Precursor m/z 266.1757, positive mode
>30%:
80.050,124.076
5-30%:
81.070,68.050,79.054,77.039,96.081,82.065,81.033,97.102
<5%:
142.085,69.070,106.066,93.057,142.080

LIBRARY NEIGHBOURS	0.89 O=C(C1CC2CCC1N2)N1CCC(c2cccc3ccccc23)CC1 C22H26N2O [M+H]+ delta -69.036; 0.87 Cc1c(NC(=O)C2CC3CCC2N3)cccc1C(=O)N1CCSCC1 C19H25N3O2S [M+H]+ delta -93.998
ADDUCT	[M+H]+
FORMULA	C15H23NO3
SMILES	O=C(O)C1CC2CCC1N2C(=O)C1CCCCCC1
INSTRUMENT	Bruker timsTOF Pro 2
COLLISION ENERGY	60 eV
CCS	160.3
